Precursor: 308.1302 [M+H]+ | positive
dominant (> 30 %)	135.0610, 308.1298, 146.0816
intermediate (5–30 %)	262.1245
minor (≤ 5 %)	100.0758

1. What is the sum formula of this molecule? C16H18FNO4
2. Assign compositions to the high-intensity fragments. 262.1245 C15H17FNO2+, 146.0816 C6H12NO3+, 135.0610 C9H8F+, 100.0758 C5H10NO+
3. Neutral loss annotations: CH2O2 (formic acid (or H2O + CO)) to 262.1245
4. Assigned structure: CC1CN(C(=O)C2CCc3cc(F)ccc32)CC(C(=O)O)O1
5. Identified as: rac-(2R,6R)-4-(5-fluoro-2,3-dihydro-1H-indene-1-carbonyl)-6-methylmorpholine-2-carboxylic acid
6. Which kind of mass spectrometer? Bruker timsTOF Pro 2
7. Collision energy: 20 eV
8. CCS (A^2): 170.6
